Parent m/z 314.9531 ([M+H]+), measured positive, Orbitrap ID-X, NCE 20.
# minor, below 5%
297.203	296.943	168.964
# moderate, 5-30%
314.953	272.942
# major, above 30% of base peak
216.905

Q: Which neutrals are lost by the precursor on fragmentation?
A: H2O (water) to 296.943
Q: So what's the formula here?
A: C11H8BrClN2O2
Q: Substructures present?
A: amide, benzene ring, aryl chloride, aryl bromide
Q: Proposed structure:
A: c1cc(Cl)c(C(=O)Nc2cc(C)on2)cc1Br
